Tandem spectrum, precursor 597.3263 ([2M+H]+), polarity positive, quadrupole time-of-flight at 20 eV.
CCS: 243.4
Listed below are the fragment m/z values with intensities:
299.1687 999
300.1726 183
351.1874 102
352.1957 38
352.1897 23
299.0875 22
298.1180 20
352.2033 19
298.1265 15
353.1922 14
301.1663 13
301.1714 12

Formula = C14H20F2N4O
